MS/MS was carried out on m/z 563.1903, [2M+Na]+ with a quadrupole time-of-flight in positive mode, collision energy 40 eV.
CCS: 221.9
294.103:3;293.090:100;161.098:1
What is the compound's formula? C15H14N2O3. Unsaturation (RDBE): 10. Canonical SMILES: C#Cc1cccc(NC(=O)C(C)N2C(=O)CCC2=O)c1.
